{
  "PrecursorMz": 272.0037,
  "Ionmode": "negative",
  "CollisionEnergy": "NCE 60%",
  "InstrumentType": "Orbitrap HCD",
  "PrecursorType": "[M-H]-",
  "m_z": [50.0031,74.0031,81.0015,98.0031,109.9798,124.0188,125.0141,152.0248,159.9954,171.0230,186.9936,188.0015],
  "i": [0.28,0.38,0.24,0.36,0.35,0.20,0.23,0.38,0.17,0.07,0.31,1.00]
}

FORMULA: C10H6ClF2N3O2
SMILES: O=C(O)c1cnn(-c2ncccc2Cl)c1C(F)F
